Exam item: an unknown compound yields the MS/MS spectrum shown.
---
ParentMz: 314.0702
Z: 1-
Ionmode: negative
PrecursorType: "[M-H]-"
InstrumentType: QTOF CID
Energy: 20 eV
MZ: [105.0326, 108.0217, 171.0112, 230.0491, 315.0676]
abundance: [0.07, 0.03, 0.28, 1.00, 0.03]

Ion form [M-H]-; neutral M computed as 314.0702 + 1.0073 = 315.0775.
formula_candidates=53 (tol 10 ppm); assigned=C13H17NO6S; error=-0.6 ppm; rdbe=6
Going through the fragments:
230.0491 C9H12NO4S-, loss of C4H4O2
171.0112 C7H7O3S-, loss of C6H9NO3
105.0326 C7H5O-, loss of C6H11NO5S
Fragments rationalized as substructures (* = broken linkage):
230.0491 *OCCN(*)S(=O)(=O)c1ccccc1OC
171.0112 *S(=O)(=O)c1ccccc1OC
105.0326 *c1ccccc1OC
Answer: C13H17NO6S, C1CN(S(=O)(=O)c2ccccc2OC)CC(CC(=O)O)O1
